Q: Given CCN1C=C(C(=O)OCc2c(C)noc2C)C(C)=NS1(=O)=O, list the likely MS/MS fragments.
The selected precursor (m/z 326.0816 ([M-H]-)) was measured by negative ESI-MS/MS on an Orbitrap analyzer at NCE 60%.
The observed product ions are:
data:
- [63.9618, 67]
- [77.9649, 26]
- [79.9567, 41]
- [81.0452, 100]
- [95.9755, 27]
- [96.0448, 21]
- [106.0166, 36]
- [109.0764, 100]
- [123.0193, 24]
- [125.0350, 26]
- [153.0660, 22]
- [173.0380, 44]
